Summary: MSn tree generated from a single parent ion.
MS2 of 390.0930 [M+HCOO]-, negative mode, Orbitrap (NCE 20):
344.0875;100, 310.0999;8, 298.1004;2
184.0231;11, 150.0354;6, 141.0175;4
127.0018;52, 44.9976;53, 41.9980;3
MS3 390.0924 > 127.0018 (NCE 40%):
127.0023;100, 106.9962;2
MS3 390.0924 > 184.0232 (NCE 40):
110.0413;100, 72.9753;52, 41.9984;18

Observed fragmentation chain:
C18H17FN3O4S- -(C12H13N3O4)-> C6H4FS-
C18H17FN3O4S- -(C10H10N2O3)-> C8H7FNOS-
Formula	C17H16FN3O2S
Smiles	Cn1nccc1-c1ccc(CNC(=O)CSc2ccc(F)cc2)o1
